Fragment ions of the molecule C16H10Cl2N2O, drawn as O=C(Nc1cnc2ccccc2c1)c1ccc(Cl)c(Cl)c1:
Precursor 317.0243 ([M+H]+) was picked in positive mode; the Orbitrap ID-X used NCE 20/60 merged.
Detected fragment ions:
91.0541[3], 117.0572[11]
118.0651[4], 144.0681[11] "C9H8N2+"
145.0759[8] "C9H9N2+", 146.0599[26]
171.0554[12] "C10H7N2O+", 172.9555[24] "C7H3Cl2O+"
317.0241[100] "C16H11Cl2N2O+"
